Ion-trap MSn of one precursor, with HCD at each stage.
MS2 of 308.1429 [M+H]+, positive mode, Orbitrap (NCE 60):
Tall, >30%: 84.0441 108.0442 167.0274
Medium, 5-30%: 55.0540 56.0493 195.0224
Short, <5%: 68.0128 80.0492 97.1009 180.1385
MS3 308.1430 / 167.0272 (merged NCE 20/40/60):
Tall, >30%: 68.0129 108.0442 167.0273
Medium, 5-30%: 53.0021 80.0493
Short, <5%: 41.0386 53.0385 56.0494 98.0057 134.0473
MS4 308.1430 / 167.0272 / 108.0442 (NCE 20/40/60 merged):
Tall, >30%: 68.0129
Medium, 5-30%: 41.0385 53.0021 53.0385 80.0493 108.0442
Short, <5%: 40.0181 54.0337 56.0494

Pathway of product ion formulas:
C15H22N3O2S+, minus C8H15NO gives C7H7N2OS+, minus CHNS gives C6H6NO+
Which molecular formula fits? C15H21N3O2S
SMILES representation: O=C(CC1CSc2nccc(=O)n21)NC1CCCCCC1
